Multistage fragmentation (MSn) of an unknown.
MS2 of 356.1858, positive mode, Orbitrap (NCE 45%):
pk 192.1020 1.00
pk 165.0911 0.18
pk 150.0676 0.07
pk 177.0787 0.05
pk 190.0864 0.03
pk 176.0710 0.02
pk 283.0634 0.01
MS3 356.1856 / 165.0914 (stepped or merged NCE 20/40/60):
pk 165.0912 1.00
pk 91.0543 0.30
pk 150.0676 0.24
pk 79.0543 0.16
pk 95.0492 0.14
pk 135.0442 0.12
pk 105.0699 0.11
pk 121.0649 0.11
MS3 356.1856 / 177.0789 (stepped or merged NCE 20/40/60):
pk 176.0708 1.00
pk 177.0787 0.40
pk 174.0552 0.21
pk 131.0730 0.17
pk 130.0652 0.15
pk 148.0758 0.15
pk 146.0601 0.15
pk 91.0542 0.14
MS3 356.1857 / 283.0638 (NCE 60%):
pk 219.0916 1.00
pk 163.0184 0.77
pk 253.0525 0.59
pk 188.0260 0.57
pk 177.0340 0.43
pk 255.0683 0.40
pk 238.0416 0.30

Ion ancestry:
C21H26NO4+, minus C11H13NO2 gives C10H13O2+
C21H26NO4+, minus C11H15O2 gives C10H11NO2+
adduct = [M+H]+
formula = C21H25NO4
class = Protoberberine alkaloids and derivatives
smiles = O(C)c1ccc2c(c1OC)CN1CCc3cc(OC)c(OC)cc3C1C2
name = Rotundine
reported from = Corydalis cava, Stephania venosa, Corydalis yanhusuo, Corydalis pallida and 47 more
